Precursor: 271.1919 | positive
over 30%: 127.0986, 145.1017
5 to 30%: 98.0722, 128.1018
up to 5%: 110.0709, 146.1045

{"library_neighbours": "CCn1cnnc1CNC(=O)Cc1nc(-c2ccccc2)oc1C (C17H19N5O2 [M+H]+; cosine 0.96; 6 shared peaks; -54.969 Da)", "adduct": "[M+H]+", "candidate_formulas": "C16H22N4 (+0.7 ppm), C13H23FN4O (-3.6 ppm), C15H26O4 (+5.6 ppm), C15H27ClN2 (-6.1 ppm), C10H24F2N4O2 (-7.8 ppm)", "formula": "C16H22N4", "precursor_ion": "C16H23N4+", "fragments": "145.1017 C11H13+; 127.0986 C5H11N4+; 110.0709 C5H8N3+; 98.0722 C4H8N3+", "smiles": "n1cn(CC)c(CNC2c3cc(C)ccc3CC2C)n1", "name": "N-[(4-ethyl-4H-1,2,4-triazol-3-yl)methyl]-2,6-dimethyl-2,3-dihydro-1H-inden-1-amine", "instrument": "Bruker timsTOF Pro 2", "collision_energy": "20 eV", "ccs": "165.8"}
